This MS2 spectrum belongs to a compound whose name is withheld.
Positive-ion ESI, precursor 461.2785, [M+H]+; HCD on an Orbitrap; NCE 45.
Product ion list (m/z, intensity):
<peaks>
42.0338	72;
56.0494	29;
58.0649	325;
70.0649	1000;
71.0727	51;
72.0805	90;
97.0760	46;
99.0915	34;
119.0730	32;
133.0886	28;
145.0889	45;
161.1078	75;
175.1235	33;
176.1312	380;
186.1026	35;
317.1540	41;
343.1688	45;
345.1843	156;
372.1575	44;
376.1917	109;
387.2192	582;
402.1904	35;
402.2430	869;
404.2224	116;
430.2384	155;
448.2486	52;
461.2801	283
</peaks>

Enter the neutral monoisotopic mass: 460.2699. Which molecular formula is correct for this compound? C25H32N8O. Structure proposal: CNC(=O)c1nn(C)c2c1C(C)(C)Cc1cnc(Nc3ccc(N4CCN(C)CC4)cc3)nc1-2. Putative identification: Milciclib.
